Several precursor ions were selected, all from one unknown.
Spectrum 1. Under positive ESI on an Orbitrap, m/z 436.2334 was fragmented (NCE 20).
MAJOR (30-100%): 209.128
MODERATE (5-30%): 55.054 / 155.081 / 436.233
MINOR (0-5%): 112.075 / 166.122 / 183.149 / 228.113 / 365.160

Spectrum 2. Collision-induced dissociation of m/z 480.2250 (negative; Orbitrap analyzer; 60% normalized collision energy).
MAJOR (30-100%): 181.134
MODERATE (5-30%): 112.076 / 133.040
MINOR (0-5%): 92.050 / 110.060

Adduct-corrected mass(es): 435.2261 from 436.2334 as [M+H]+; 435.2268 from 480.2250 as [M+HCOO]-.
{"formula": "C24H29N5O3", "fragments": "from the [M+H]+ precursor, 209.128 C11H17N2O2+, 183.149 C10H19N2O+, 155.081 C7H11N2O2+, 55.054 C4H7+", "smiles": "O=C(Nc1ccccc1)Nc1ccc(NC(=O)N2CCCC(C(=O)NCC3CC3)C2)cc1", "name": "N3-(CYCLOPROPYLMETHYL)-N1-{4-[(PHENYLCARBAMOYL)AMINO]PHENYL}PIPERIDINE-1,3-DICARBOXAMIDE"}
